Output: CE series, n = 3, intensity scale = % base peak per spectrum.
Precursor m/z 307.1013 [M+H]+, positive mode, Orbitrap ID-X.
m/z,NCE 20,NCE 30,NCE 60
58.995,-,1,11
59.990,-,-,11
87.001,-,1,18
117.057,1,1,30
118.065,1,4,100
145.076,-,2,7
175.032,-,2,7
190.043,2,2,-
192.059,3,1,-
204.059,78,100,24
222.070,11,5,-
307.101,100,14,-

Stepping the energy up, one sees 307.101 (C17H15N4S+) lose its lead to 118.065 (C8H8N+).
Fragments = 204.059 C10H10N3S+; 118.065 C8H8N+; 117.057 C8H7N+
Formula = C17H14N4S
Smiles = Cc1cccc(-c2nc3n(n2)N=C(c2ccccc2)CS3)c1
Name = 2-(3-methylphenyl)-6-phenyl-7H-[1,2,4]triazolo[5,1-b][1,3,4]thiadiazine
